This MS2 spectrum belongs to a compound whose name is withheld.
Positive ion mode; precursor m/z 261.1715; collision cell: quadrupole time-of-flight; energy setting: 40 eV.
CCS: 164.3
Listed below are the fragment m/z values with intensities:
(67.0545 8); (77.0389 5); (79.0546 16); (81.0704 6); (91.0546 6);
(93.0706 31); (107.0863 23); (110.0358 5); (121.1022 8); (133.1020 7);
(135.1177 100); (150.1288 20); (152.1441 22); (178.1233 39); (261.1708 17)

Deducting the [M+H]+ adduct from the precursor gives 261.1715 - 1.0073 = 260.1642 Da.
8 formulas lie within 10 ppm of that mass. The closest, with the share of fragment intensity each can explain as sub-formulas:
C14H20N4O +2.0 ppm, 100%
C11H21FN4O2 -2.4 ppm, 79%
C7H17FN10 +7.9 ppm, 91%
The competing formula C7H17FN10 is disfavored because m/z 152.1441, explained by C14H20N4O as C10H18N+, is not a subformula ion of it.
Top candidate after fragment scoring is C14H20N4O at +2.0 ppm with RDBE 7.
Interpreting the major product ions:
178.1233 C11H16NO+, loss of C3H5N3
152.1441 C10H18N+, loss of C4H3N3O
135.1177 C10H15+, loss of C4H6N4O
107.0863 C8H11+, loss of C6H10N4O
93.0706 C7H9+, loss of C7H12N4O
Here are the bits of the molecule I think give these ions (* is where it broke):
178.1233 *C(=O)N1CC2CC3CC(C2)CC1C3
152.1441 *N1CC2CC3CC(C2)CC1C3
135.1177 *CC1CC2CC(*)CC(C1)C2
The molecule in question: N-(1H-pyrazol-4-yl)-4-azatricyclo[4.3.1.1,3,8]undecane-4-carboxamide (C14H20N4O), SMILES O=C(Nc1cn[nH]c1)N1CC2CC3CC(C2)CC1C3.
